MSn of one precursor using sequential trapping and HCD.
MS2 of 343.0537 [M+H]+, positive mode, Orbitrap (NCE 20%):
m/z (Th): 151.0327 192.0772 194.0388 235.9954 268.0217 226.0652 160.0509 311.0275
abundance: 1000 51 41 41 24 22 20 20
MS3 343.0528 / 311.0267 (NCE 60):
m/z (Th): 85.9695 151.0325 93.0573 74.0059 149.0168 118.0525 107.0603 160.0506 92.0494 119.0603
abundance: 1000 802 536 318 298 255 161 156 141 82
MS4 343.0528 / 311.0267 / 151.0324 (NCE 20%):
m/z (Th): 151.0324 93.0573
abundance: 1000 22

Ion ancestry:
C12H15N4O4S2+, minus CH4O gives C11H11N4O3S2+, minus C4H4N2O3S gives C7H7N2S+
- What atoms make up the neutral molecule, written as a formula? C12H14N4O4S2
- What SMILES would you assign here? COC(=O)N=C(S)Nc1ccccc1NC(S)=NC(=O)OC
